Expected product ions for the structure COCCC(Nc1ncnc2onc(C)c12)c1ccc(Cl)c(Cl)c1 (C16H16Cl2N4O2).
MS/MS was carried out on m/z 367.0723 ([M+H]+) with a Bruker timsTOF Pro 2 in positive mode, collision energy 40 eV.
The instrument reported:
107.025 [93], 109.040 [7], 124.051 [32], 151.062 [71], 158.977 [100] C7H5Cl2+, 163.063 [21], 172.993 [12] C8H7Cl2+, 184.993 [9] C9H7Cl2+
Ion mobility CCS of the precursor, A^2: 183.6
